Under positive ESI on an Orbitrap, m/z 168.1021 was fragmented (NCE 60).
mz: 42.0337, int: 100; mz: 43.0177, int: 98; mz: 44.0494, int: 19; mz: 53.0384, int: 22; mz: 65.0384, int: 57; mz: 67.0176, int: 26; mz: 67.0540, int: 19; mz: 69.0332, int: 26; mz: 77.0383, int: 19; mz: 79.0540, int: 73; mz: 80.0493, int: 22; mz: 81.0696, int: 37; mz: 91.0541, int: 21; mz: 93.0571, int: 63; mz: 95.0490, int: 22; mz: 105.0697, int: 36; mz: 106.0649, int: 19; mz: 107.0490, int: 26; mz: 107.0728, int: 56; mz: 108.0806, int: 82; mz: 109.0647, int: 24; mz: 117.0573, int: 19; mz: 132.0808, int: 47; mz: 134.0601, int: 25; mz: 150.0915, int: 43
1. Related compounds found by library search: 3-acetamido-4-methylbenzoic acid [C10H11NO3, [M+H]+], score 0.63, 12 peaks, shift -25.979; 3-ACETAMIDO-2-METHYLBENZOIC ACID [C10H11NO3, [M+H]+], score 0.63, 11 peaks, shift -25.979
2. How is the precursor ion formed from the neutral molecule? [M+H]+
3. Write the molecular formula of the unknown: C9H13NO2
